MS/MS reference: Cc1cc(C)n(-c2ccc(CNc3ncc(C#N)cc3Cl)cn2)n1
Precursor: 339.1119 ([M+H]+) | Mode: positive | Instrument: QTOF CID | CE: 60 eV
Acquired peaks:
Tall [30-100%]: 159.0921 | Medium [5-30%]: 80.0495 [C5H6N+]; 118.0653; 143.0718; 144.0779; 145.0766; 186.1032 [C11H12N3+] | Short [0-5%]: 78.0339 [C5H4N+]; 91.0544; 107.0607 [C6H7N2+]; 117.0582; 119.0652; 131.0608; 136.9900 [C6H2ClN2+]; 166.0170 [C7H5ClN3+]; 172.0871 [C10H10N3+]
Collision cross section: 187.5
